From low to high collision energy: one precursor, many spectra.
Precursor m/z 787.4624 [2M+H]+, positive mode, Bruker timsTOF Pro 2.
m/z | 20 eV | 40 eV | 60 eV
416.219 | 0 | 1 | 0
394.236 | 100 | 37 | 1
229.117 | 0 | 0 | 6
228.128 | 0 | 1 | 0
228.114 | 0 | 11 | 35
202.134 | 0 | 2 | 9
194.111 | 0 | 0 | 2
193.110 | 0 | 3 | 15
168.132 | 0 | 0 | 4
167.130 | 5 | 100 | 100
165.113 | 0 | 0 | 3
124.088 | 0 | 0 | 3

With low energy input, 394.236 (C21H28N7O+) is the prominent product ion; with high energy input, 167.130 (C8H15N4+) is.
Product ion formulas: 394.236 C21H28N7O+, 228.114 C13H14N3O+, 193.110 C9H13N4O+, 167.130 C8H15N4+
What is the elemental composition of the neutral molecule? C21H27N7O
Proposed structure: CCc1c(NC(=O)N2CCN(c3cc(C)[nH]n3)CC2)cnn1-c1cccc(C)c1
Identify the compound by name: N-[5-ethyl-1-(3-methylphenyl)-1H-pyrazol-4-yl]-4-(5-methyl-1H-pyrazol-3-yl)piperazine-1-carboxamide
